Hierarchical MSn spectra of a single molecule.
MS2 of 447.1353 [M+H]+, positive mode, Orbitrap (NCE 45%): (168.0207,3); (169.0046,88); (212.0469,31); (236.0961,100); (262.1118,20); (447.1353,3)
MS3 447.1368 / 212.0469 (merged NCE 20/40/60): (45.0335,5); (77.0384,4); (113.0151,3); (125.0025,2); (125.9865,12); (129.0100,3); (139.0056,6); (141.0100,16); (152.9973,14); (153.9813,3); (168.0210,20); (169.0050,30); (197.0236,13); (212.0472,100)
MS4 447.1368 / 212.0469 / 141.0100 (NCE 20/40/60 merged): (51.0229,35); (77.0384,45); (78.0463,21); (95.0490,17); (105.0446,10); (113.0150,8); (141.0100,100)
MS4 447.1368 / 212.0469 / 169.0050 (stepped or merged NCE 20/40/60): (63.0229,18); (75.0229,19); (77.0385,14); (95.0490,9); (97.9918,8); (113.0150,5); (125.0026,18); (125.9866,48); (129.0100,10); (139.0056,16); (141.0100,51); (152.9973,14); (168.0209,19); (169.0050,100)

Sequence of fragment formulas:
C20H24ClN6O2S+, minus C10H13N5S gives C10H11ClNO2+, minus C3H5NO gives C7H6ClO+
C20H24ClN6O2S+, minus C10H13N5S gives C10H11ClNO2+, minus C2H5N gives C8H6ClO2+
FORMULA: C20H23ClN6O2S
SMILES: n1(CCNC(=O)c2cc(Cl)ccc2OC)ncc2c(N3CCCC3)nc(SC)nc21
